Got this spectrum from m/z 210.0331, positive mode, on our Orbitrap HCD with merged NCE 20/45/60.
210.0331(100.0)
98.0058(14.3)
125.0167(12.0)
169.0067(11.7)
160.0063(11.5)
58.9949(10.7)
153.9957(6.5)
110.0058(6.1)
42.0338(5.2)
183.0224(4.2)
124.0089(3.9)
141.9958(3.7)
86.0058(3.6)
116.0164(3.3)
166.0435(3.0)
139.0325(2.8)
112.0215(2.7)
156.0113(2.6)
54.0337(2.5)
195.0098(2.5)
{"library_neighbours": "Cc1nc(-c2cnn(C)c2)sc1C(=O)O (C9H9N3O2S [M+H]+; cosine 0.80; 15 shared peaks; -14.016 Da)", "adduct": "[M+H]+", "formula": "C8H7N3O2S", "fragments": "86.0058 C3H4NS+", "smiles": "Cn1cc(-c2ncc(C(=O)O)s2)cn1"}
